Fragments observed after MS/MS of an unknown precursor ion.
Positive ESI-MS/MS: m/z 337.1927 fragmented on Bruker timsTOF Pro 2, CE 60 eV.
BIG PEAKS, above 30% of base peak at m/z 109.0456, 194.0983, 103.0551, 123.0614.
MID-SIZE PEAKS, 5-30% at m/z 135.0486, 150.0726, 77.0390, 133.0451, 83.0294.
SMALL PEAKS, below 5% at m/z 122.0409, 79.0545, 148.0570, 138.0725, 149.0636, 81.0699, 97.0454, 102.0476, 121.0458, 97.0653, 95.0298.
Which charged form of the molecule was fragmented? [M+H]+
Mass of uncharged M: 336.1849
Can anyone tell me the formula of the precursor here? C18H26FN2O3+
Which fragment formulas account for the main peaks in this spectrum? 194.0983 C11H13FNO+, 135.0486 C8H6FN+, 109.0456 C7H6F+
Which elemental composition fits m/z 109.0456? C7H6F+
Which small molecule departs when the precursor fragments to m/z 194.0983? C7H13NO2
Signature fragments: 109.0456 = fluorobenzyl, 77.0390 = phenyl
What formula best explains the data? C18H25FN2O3
Rings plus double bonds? 7
Annotated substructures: amide, tertiary amine, benzene ring, morpholine, aryl fluoride
Identified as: 2-(3-fluorophenyl)-2-(morpholin-4-yl)-N-[2-(oxolan-2-yl)ethyl]acetamide
What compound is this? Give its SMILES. c1c(F)cccc1C(C(=O)NCCC1CCCO1)N1CCOCC1
